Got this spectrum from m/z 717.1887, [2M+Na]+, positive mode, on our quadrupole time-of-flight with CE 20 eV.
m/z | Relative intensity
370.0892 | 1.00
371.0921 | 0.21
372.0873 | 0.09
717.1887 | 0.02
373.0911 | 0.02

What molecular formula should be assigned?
C18H18FNO3S
